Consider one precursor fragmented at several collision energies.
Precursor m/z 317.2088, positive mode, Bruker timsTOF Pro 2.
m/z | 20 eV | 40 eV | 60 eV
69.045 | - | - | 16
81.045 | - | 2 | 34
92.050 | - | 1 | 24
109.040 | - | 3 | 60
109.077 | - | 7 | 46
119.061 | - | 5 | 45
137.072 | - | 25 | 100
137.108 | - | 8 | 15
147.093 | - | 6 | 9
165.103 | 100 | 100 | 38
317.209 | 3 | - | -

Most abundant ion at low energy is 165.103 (C9H13N2O+); at high energy it is 137.072 (C7H9N2O+).
{"adduct": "[M+H]+", "formula": "C16H24N6O", "smiles": "CCn1cc(C(=O)N2CCCC(n3cncn3)C2)c(C(C)C)n1", "name": "1-[1-ethyl-3-(propan-2-yl)-1H-pyrazole-4-carbonyl]-3-(1H-1,2,4-triazol-1-yl)piperidine"}
